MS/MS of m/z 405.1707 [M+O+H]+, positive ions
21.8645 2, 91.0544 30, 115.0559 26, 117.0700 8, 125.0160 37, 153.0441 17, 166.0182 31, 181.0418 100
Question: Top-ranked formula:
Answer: C20H25ClN4O2
Question: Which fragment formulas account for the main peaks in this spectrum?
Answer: 181.0418 C10H10ClO+; 125.0160 C7H6Cl+; 117.0700 C9H9+; 115.0559 C9H7+; 91.0544 C7H7+
Question: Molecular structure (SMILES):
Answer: CC(C)c1ccc(C(=O)N2CCc3c(cnn3C)C2C(=O)N(C)C)cc1Cl
Question: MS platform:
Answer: Bruker timsTOF Pro 2
Question: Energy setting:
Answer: 60 eV
